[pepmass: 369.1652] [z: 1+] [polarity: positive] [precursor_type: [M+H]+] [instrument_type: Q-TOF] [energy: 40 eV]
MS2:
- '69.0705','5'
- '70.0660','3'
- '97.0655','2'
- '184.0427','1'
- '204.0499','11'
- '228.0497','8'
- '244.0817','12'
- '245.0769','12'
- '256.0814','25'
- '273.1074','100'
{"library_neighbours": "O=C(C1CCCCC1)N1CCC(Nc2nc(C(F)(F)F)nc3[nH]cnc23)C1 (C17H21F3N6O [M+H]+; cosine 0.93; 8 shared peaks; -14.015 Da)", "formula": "C16H19F3N6O", "precursor_ion": "C16H20F3N6O+", "fragments": "273.1074 C10H12F3N6+; 256.0814 C10H9F3N5+; 244.0817 C9H9F3N5+; 228.0497 C8H5F3N5+; 204.0499 C6H5F3N5+; 69.0705 C5H9+", "smiles": "O=C(C1CCCC1)N1CCC(Nc2nc(C(F)(F)F)nc3[nH]cnc23)C1"}
